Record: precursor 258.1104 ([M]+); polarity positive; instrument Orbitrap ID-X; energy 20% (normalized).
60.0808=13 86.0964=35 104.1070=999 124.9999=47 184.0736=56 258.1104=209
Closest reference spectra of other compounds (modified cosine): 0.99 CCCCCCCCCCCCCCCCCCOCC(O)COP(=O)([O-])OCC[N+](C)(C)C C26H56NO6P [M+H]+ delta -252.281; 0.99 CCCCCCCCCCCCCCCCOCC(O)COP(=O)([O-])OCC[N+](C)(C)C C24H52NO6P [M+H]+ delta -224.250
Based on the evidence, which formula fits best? C8H21NO6P+
Peak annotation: 184.0736 C5H15NO4P+; 124.9999 C2H6O4P+; 104.1070 C5H14NO+
Likely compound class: Glycerophospholipids / Glycerophosphocholines
NP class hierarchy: Fatty acids > Glycerophospholipids
Structure, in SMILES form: C[N+](C)(C)CCOP(=O)(O)OCC(O)CO
Give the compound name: Choline Alfoscerate
Natural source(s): Homo sapiens, Caenorhabditis elegans
